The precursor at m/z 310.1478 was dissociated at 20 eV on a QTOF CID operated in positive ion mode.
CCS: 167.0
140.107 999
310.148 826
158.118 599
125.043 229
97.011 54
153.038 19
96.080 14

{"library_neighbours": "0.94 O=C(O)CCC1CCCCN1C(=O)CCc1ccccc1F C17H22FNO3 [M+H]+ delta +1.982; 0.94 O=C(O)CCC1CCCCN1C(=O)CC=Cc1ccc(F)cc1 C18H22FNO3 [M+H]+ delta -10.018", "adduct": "[M+H]+", "candidate_formulas": "C16H21ClFN3 (-0.9 ppm), C16H23NO3S (+2.1 ppm), C13H22ClF2N3O (-4.6 ppm); 25 CHNOPSFCl formulas within 10 ppm", "formula": "C16H23NO3S", "fragments": "158.118 C8H16NO2+; 140.107 C8H14NO+; 125.043 C7H9S+; 97.011 C5H5S+", "smiles": "CC(Cc1cccs1)C(=O)N1CCCC(CCC(=O)O)C1"}
